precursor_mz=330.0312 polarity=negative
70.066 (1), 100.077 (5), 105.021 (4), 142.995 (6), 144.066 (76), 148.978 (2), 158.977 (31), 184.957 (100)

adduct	[M-H]-
formula	C14H15Cl2NO4
fragments	184.957 C8H3Cl2O-; 158.977 C7H5Cl2-; 144.066 C6H10NO3-; 100.077 C5H10NO-
smiles	O=C(O)CC1CN(C(=O)Cc2cc(Cl)ccc2Cl)CCO1
instrument	Bruker timsTOF Pro 2
collision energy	40 eV
ccs	174.9
